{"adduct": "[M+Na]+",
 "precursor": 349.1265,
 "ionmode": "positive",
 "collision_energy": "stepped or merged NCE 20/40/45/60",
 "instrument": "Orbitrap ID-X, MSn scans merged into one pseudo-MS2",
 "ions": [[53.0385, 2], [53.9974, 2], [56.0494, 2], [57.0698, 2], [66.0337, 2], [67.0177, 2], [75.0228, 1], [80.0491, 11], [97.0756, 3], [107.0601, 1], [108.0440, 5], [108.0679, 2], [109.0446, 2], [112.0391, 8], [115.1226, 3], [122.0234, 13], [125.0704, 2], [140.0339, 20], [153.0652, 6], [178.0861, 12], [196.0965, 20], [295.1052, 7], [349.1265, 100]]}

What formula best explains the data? C17H18N4O3. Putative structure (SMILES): n1c(Cn2ccccc2=O)noc1-c1cccn(CC(C)C)c1=O.
